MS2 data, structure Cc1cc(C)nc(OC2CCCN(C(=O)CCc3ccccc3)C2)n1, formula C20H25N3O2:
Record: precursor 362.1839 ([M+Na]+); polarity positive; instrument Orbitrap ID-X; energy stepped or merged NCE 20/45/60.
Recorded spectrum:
#m/z,INTENSITY,Annotation
84.0804,11,C5H10N+
147.0526,22,C6H8N2NaO+
216.1384,7,C14H18NO+
362.1834,100,C20H25N3NaO2+
